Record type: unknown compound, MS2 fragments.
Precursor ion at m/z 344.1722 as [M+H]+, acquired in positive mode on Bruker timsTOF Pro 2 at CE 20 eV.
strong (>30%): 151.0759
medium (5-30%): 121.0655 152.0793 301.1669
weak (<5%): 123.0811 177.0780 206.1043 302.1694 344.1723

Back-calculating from [M+H]+, 344.1722 - 1.0073 yields a neutral mass of 343.1649 Da.
Mass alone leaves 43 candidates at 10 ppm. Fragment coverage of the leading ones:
C17H21N5O3 +1.4 ppm, 99%
C12H22ClN9O +3.9 ppm, 100%
C11H22N9O2P +4.4 ppm, 100%
Result: C17H21N5O3 (+1.4 ppm, RDBE 10). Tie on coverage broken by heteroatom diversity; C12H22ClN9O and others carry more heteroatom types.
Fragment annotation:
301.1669 C16H21N4O2+, loss of isocyanic acid (CHNO)
151.0759 C9H11O2+, loss of C8H11N5O
121.0655 C8H9O+, loss of C9H13N5O2
Name: 3-[1-(2-cyanoethyl)-5-methyl-1H-pyrazol-3-yl]-1-[(2,5-dimethoxyphenyl)methyl]urea; Formula: C17H21N5O3; SMILES: COc1ccc(OC)c(CNC(=O)Nc2cc(C)n(CCC#N)n2)c1
